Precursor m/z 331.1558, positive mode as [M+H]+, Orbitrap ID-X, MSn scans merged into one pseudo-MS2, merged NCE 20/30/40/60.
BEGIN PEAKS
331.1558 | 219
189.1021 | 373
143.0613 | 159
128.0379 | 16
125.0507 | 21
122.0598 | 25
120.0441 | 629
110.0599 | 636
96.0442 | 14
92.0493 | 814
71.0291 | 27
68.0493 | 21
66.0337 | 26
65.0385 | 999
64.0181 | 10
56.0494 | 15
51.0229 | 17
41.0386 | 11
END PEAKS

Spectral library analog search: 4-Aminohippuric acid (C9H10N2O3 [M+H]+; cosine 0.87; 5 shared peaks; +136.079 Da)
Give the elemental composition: C17H19FN4O2
Identify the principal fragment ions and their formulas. 189.1021 C11H13N2O+; 120.0441 C7H6NO+; 92.0493 C6H6N+
Suggested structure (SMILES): CCc1ncnc(OC2CCN(C(=O)c3cccnc3C)C2)c1F
